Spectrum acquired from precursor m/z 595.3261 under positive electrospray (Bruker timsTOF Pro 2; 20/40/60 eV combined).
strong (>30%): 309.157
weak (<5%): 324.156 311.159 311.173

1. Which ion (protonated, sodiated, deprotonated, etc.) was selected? [2M+Na]+
2. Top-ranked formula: C17H22N2O2
